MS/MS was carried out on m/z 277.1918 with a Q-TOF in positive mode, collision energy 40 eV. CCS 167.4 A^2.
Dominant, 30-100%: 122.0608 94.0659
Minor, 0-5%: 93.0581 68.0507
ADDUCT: [M+H]+
FORMULA: C16H24N2O2
SMILES: OCCN(Cc1cnc(C2CC2)o1)C1CC2CCC1C2
